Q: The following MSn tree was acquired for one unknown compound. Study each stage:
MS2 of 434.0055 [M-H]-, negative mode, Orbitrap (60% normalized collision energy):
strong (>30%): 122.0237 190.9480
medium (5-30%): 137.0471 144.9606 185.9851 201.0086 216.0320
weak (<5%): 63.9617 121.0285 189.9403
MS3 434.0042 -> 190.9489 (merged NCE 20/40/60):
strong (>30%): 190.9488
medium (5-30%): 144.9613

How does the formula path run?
C17H18Cl2NO4S2- -(C10H13NO4S)-> C7H5Cl2S-
{"formula": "C17H19Cl2NO4S2", "smiles": "N(CCSCc1ccc(Cl)cc1Cl)S(=O)(=O)c1ccc(OC)c(OC)c1"}
